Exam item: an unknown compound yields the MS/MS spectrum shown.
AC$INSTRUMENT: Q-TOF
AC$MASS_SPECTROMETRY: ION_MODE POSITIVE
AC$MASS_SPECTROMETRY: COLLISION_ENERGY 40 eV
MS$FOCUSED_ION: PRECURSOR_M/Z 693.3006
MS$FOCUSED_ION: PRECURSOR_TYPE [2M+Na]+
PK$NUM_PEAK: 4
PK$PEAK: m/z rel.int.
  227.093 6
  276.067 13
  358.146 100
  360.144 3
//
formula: C18H25NO3S
smiles: O=C(Nc1cccc(CS(=O)C2CCCCC2)c1)C1CCCO1
